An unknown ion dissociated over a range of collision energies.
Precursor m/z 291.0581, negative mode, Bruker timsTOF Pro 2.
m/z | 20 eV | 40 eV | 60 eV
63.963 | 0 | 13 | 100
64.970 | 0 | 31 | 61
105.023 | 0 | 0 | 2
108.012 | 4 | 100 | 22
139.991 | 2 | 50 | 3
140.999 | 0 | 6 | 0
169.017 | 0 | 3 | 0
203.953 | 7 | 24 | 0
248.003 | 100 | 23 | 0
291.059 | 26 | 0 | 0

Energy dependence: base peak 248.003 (C8H9ClN2O3S-) at low CE -> 63.963 (O2S-) at high CE.
How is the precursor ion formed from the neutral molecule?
[M-H]-
Formula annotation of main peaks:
248.003 C8H9ClN2O3S-, 203.953 C6H3ClNO3S-, 139.991 C6H3ClNO-, 108.012 C2H6NO2S-, 64.970 HO2S-, 63.963 O2S-
Provide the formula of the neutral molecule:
C11H17ClN2O3S
Give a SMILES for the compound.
CCCOc1ccc(NS(=O)(=O)N(C)C)cc1Cl
What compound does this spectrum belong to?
[(3-chloro-4-propoxyphenyl)sulfamoyl]dimethylamine
